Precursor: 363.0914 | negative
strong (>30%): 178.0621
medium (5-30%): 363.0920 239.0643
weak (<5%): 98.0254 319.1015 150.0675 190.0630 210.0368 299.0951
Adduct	[M-H]-
Formula	C16H14F2N4O4
Precursor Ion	C16H13F2N4O4-
Fragments	319.1015 C15H13F2N4O2-, 239.0643 C11H9F2N2O2-, 178.0621 C8H8N3O2-
Groups	carboxylic acid, amide, lactam, benzene ring, pyrazole, aryl fluoride
Smiles	O=C(O)Cn1ccc(NC(=O)C2CC(=O)N(c3ccc(F)cc3F)C2)n1
Name	2-{3-[1-(2,4-difluorophenyl)-5-oxopyrrolidine-3-amido]-1H-pyrazol-1-yl}acetic acid
Instrument	Bruker timsTOF Pro 2
Collision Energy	20 eV
Ccs	177.8
